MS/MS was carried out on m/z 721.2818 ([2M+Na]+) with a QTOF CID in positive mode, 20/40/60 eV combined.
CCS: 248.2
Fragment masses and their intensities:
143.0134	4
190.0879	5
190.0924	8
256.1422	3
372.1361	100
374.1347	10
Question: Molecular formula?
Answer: C17H23N3O3S
Question: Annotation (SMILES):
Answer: Cc1ccc(-c2noc(CN(C(C)CS(C)(=O)=O)C3CC3)n2)cc1
